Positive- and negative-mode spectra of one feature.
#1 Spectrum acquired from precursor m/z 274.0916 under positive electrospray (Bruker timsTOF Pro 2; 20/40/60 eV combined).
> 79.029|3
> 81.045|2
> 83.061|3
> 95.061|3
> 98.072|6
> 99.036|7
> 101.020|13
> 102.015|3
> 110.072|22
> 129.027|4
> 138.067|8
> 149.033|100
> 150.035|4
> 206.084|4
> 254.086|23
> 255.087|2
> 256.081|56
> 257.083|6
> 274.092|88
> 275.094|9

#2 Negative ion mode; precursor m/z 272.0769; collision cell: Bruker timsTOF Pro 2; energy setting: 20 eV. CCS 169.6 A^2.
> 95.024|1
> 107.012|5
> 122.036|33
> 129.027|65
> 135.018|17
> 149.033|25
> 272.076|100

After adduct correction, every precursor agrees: 273.0843 from 274.0916 as [M+H]+, 273.0842 from 272.0769 as [M-H]-.
- Which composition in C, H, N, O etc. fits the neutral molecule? C10H10F3N5O
- Assigned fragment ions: from the [M+H]+ precursor, 256.081 C10H9F3N5+; 254.086 C10H10F2N5O+; 149.033 C5H4F3N2+; 138.067 C6H8N3O+; 110.072 C5H8N3+
- SMILES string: Cn1cc(NC(=O)Cn2ccc(C(F)(F)F)n2)cn1
